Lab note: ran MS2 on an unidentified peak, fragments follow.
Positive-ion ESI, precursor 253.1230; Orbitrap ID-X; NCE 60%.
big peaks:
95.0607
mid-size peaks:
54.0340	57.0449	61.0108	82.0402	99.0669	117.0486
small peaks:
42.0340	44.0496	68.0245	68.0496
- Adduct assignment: [M+H]+
- Exact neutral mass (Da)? 252.1157
- Formula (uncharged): C10H16N6S
- RDBE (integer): 6
- State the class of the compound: Imidazoles
- Identify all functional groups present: nitrile; guanidine; thioether; imidazole
- What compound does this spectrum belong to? cimetidine
- SMILES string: CN=C(NC#N)NCCSCc1nc[nH]c1C
